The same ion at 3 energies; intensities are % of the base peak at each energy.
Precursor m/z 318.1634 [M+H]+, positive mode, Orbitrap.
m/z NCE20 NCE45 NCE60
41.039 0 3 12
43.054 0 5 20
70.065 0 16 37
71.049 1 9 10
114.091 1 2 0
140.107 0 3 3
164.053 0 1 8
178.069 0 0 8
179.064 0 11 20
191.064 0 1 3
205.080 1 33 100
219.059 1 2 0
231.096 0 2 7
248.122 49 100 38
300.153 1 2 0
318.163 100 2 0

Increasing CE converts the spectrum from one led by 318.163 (C17H24N3OS+) to one led by 205.080 (C11H13N2S+).
- Molecular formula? C17H23N3OS
- Enter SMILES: CCCC(=O)N1CCN(c2nc3cc(C)cc(C)c3s2)CC1
